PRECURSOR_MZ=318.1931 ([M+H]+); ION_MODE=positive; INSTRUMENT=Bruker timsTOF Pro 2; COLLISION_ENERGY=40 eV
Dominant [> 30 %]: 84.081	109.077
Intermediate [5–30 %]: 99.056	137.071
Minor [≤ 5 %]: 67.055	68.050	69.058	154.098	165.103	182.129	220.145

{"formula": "C16H23N5O2", "smiles": "Cc1n[nH]c(C)c1CC(=O)NC1CCCC1Oc1cnn(C)c1", "name": "2-(3,5-dimethyl-1H-pyrazol-4-yl)-N-[(1S,2R)-2-[(1-methyl-1H-pyrazol-4-yl)oxy]cyclopentyl]acetamide"}
